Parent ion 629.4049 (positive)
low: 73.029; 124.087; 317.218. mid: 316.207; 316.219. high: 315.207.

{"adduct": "[2M+H]+", "neutral_mass": "314.1994", "formula": "C19H26N2O2", "groups": "amide, phenol, tertiary amine, benzene ring, piperidine, pyrrolidine", "smiles": "CN1CCC2(CC1)CCN(C(=O)C1CC1c1cccc(O)c1)C2", "name": "rac-3-[(1R,2R)-2-{8-methyl-2,8-diazaspiro[4.5]decane-2-carbonyl}cyclopropyl]phenol", "instrument": "Bruker timsTOF Pro 2", "collision_energy": "40 eV"}
